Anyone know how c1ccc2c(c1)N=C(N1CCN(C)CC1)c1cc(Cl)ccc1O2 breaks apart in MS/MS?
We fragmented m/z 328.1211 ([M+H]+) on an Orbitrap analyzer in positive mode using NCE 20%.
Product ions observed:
<productMz>84.081 271.063 297.079 328.121</productMz>
<rel>16 76 3 100</rel>
